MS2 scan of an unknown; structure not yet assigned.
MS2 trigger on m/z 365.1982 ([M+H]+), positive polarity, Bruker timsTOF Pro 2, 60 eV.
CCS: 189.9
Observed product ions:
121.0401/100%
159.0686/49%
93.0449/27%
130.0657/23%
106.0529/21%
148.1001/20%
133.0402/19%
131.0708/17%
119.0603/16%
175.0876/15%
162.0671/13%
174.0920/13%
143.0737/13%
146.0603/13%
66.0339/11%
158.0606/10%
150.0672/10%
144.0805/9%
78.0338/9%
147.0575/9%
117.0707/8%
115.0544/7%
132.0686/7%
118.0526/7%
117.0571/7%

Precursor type [M+H]+; M(neutral) = 365.1982 - 1.0073 = 364.1909 Da.
At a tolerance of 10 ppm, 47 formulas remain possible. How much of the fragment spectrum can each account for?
C18H25FN4O3 -0.4 ppm, 100%
C19H29N2O3P -1.8 ppm, 100%
C21H24N4O2 +2.7 ppm, 98%
Fragment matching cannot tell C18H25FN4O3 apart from C21H24N4O2; the correct formula is C21H24N4O2 (+2.7 ppm, RDBE 12).
With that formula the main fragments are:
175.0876 C10H11N2O+, loss of C11H14N2O
162.0671 C8H8N3O+, loss of C13H17NO
148.1001 C9H12N2+, loss of C12H13N2O2
133.0402 C7H5N2O+, loss of C14H20N2O
130.0657 C9H8N+, loss of C12H17N3O2; indolylmethyl (quinolinium)
121.0401 C6H5N2O+, loss of C15H20N2O
119.0603 C7H7N2+, loss of C14H18N2O2
106.0529 C6H6N2+, loss of C15H19N2O2
93.0449 C5H5N2+, loss of C16H20N2O2
For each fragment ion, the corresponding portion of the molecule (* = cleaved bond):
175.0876 *C(=O)c1ccc(NCC2CC2)nc1
148.1001 *c1ccc(NCC2CC2)nc1
130.0657 *Cc1c[nH]c2cccc(*)c12
106.0529 *CNc1ccc(*)cn1
These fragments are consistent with 6-[(cyclopropylmethyl)amino]-N-[2-(4-methoxy-1H-indol-3-yl)ethyl]pyridine-3-carboxamide, C21H24N4O2 (C(Cc1c[nH]c2cccc(OC)c12)NC(=O)c1ccc(NCC2CC2)nc1).
